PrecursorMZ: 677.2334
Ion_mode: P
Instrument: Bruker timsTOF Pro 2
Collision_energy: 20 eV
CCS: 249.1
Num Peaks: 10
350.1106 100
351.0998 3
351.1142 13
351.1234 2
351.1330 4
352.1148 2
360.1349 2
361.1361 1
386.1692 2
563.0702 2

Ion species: [2M+Na]+. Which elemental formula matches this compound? C17H17N3O4.
